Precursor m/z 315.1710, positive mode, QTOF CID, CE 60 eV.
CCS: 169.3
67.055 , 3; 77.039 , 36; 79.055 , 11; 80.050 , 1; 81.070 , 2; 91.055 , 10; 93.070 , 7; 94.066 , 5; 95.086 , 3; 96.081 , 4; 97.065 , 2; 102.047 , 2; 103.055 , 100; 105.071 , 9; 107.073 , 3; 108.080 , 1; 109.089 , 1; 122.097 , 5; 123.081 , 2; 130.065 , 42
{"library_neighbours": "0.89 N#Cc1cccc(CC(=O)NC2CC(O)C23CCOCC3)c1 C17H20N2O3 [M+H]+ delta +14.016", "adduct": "[M+H]+", "candidate_formulas": "C18H22N2O3 (+2.2 ppm), C16H27O4P (-3.1 ppm), C9H27N6O2PS (-5.3 ppm), C11H27N2O6P (+9.7 ppm); 36 CHNOPSFCl formulas within 10 ppm", "formula": "C18H22N2O3", "fragments": "130.065 C9H8N+; 103.055 C8H7+; 77.039 C6H5+", "smiles": "N#CCc1ccccc1CC(=O)NC1CC(O)C12CCOCC2", "name": "2-[2-(cyanomethyl)phenyl]-N-[(1R,3R)-3-hydroxy-7-oxaspiro[3.5]nonan-1-yl]acetamide"}
